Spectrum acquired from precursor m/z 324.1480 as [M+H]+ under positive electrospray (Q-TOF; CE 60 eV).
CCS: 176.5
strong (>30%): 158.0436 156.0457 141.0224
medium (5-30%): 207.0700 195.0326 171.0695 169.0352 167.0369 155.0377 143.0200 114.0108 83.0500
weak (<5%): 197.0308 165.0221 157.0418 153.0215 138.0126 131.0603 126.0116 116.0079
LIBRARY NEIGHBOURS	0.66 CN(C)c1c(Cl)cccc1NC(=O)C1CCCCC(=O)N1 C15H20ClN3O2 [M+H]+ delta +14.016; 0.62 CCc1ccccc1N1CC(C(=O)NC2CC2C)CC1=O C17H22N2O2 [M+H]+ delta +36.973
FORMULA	C16H22ClN3O2
FRAGMENTS	207.0700 C11H12ClN2+, 195.0326 C9H8ClN2O+, 167.0369 C8H8ClN2+, 155.0377 C7H8ClN2+, 83.0500 C5H7O+
SMILES	c1cc(N(C)C)c(NC(=O)C(C)NC(=O)C2CCC2)cc1Cl
